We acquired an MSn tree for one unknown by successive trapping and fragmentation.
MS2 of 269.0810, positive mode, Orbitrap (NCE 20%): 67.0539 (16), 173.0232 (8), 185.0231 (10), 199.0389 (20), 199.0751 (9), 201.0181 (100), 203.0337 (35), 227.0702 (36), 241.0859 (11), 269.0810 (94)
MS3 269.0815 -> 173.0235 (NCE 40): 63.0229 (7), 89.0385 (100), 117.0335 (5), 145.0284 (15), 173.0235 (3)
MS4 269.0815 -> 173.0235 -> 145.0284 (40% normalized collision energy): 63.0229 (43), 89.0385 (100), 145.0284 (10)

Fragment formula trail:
C16H13O4+ -(C6H8O)-> C10H5O3+ -(CO)-> C9H5O2+
1. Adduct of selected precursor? [M+H-H2O]+
2. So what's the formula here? C16H14O5
3. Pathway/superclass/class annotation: Shikimates and Phenylpropanoids / Coumarins / Furocoumarins
4. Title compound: Heraclenin
5. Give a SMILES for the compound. CC1(C)OC1COc1c2occc2cc2ccc(=O)oc12
